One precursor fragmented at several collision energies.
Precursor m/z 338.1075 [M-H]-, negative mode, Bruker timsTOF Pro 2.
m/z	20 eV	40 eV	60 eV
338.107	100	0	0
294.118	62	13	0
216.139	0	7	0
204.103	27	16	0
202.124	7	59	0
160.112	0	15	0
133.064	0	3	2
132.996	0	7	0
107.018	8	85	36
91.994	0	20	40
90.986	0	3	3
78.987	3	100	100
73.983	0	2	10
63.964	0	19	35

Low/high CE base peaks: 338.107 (C16H20NO5S-) / 78.987 (CH3O2S-).
FRAGMENTS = 294.118 C15H20NO3S-; 204.103 C12H14NO2-; 202.124 C13H16NO-; 160.112 C11H14N-; 107.018 C3H7O2S-; 91.994 C2H4O2S-; 78.987 CH3O2S-; 63.964 O2S-
FORMULA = C16H21NO5S
SMILES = CC(C(=O)N1CCC(c2ccccc2C(=O)O)CC1)S(C)(=O)=O
